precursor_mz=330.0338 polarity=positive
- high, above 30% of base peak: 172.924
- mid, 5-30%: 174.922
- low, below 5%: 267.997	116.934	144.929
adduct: [M+H]+
formula: C13H16BrNO4
smiles: O=C(O)CC1CCCN(C(=O)c2occc2Br)CC1
instrument: Bruker timsTOF Pro 2
collision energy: 40 eV
ccs: 161.7
